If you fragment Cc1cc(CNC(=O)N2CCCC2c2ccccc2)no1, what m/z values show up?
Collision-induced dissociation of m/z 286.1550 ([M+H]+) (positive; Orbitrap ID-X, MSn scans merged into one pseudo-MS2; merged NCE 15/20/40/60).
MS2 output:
M/Z:
113.071,91.054,174.091,131.085,114.055,43.018,286.155,105.033,69.033,84.044,129.070,95.049
Intensity:
100,55,52,46,28,22,22,19,18,14,10,8
ion:
C5H9N2O+,C7H7+,C11H12NO+,C10H11+,-,C2H3O+,C16H20N3O2+,-,C4H5O+,C4H6NO+,C10H9+,-
